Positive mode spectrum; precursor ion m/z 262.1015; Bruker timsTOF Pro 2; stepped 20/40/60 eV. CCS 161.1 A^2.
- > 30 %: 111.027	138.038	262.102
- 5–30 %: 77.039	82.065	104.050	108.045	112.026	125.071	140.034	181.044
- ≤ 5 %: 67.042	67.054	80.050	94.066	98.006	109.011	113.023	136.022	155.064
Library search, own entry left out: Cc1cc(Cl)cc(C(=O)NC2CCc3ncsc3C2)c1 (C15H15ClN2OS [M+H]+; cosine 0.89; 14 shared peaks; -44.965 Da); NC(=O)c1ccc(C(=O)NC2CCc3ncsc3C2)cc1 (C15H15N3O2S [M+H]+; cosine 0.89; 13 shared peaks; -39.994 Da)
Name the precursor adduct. [M+H]+
Candidate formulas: C8H18F2NO4P (+0.3 ppm), C9H18ClF2NO3 (-0.4 ppm), C13H15N3OS (+2.5 ppm), C14H16NO2P (+9.0 ppm); 24 CHNOPSFCl formulas within 10 ppm
Top-ranked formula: C13H15N3OS
Any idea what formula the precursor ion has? C13H16N3OS+
What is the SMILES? Cc1c[nH]cc1C(=O)NC1CCc2ncsc2C1
